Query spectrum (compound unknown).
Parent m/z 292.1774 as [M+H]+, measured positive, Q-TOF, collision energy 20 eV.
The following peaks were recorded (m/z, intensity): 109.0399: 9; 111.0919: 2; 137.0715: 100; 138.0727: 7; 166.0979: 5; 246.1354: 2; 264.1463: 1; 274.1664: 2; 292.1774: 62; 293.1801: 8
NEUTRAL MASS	291.1695
PRECURSOR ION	C14H22N5O2+
FRAGMENTS	166.0979 C8H12N3O+, 137.0715 C7H9N2O+, 109.0399 C5H5N2O+
FORMULA	C14H21N5O2
RDBE	7
GROUPS	amide, pyrazole
SMILES	CCn1nc(C)cc1C(=O)NCc1noc(C(C)(C)C)n1
NAME	N-[(5-tert-butyl-1,2,4-oxadiazol-3-yl)methyl]-1-ethyl-3-methyl-1H-pyrazole-5-carboxamide
